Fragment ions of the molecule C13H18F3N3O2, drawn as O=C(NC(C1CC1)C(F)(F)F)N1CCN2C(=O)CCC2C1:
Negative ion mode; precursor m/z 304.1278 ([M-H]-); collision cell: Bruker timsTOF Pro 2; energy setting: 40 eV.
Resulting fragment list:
68.9969:67[CF3-] 82.0308:48 82.0669:16[C5H8N-] 84.0458:12[C4H6NO-] 137.0719:100[C7H9N2O-] 139.0879:100[C7H11N2O-] 144.0263:92[C6H4F2NO-] 164.0338:26[C6H5F3NO-]
Ion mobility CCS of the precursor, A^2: 166.4
